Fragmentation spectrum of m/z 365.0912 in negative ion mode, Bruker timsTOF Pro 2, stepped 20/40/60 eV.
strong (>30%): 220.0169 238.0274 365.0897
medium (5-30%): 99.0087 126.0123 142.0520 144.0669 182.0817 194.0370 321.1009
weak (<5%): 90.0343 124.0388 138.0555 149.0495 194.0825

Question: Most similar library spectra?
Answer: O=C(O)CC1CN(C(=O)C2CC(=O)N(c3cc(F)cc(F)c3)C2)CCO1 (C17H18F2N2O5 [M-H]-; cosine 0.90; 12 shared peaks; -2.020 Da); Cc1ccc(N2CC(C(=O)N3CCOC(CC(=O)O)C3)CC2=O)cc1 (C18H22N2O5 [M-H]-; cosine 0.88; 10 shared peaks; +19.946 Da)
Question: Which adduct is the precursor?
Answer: [M-H]-
Question: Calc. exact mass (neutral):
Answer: 366.0982
Question: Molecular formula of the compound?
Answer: C17H19ClN2O5
Question: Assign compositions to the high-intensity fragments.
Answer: 220.0169 C11H7ClNO2-; 194.0370 C10H9ClNO-; 126.0123 C6H5ClN-
Question: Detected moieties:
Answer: carboxylic acid, amide, lactam, benzene ring, morpholine, aryl chloride
Question: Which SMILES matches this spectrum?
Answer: O=C(O)CC1CN(C(=O)C2CC(=O)N(c3ccccc3Cl)C2)CCO1
